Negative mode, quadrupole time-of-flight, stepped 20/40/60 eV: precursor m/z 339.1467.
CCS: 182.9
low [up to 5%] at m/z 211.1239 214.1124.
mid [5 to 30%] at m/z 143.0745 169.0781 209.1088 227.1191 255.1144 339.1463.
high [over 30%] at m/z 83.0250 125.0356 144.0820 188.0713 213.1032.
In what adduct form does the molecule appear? [M-H]-
Uncharged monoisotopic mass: 340.1535
Composition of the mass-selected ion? C18H19N4O3-
Which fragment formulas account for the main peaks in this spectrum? 255.1144 C15H15N2O2-; 213.1032 C13H13N2O-; 144.0820 C10H10N-; 125.0356 C5H5N2O2-; 83.0250 C3H3N2O-
Looking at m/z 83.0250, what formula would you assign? C3H3N2O-
Mass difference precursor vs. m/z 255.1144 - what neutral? C3H4N2O
Anyone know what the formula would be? C18H20N4O3
In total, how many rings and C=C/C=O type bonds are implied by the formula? 11
Functional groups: amide, benzene ring, indole, morpholine
Top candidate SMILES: Cc1cc(C)c2cc(C(=O)N3CCOC(c4nnc(C)o4)C3)[nH]c2c1
Identify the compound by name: 4,6-dimethyl-2-[2-(5-methyl-1,3,4-oxadiazol-2-yl)morpholine-4-carbonyl]-1H-indole
